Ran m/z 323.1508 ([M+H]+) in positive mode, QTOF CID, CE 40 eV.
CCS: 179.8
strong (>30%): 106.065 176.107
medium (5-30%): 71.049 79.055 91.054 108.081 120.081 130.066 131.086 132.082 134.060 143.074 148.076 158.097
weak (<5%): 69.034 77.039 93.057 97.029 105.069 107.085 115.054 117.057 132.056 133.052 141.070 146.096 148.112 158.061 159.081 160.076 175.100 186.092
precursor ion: C18H19N4O2+
diagnostic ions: 91.054 = benzyl/tropylium
formula: C18H18N4O2
smiles: N#Cc1ccc(NCc2cccc(NC(=O)C3CCCO3)c2)nc1
